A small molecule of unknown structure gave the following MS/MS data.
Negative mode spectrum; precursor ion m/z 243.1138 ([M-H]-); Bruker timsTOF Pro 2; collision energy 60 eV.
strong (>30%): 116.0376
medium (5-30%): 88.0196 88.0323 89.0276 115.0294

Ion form [M-H]-; neutral M computed as 243.1138 + 1.0073 = 244.1211.
We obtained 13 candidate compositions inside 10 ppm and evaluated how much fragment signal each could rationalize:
C14H16N2O2 -0.4 ppm, 100%
C9H17ClN6 +3.1 ppm, 20%
C7H16N8S -3.2 ppm, 85%
C7H13FN8O +5.9 ppm, 85%
C12H15F3N2 +9.6 ppm, 85%
Formula C14H16N2O2 matches the most product ion signal (-0.4 ppm, 8 rings plus double bonds).
Subformula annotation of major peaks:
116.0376 C7H4N2-, loss of C7H11O2
115.0294 C7H3N2-, loss of C7H12O2
Substructure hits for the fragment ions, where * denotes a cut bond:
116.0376 *c1cccc2[nH]ncc12
115.0294 *c1cccc2[nH]ncc12
The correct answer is cyclopentylmethyl 1H-indazole-4-carboxylate, C14H16N2O2, SMILES [nH]1ncc2c(C(=O)OCC3CCCC3)cccc12.
